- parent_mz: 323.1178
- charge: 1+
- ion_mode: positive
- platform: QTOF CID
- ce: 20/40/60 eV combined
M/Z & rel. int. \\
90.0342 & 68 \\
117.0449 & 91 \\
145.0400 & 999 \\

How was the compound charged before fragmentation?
[M+H]+
Calc. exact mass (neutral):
322.1100
Deduce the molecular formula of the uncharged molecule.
C14H18N4O3S
Peak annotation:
145.0400 C8H5N2O+, 117.0449 C7H5N2+
Identify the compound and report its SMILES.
CCNS(=O)(=O)C1CCN(C(=O)c2cnn3ccccc23)C1
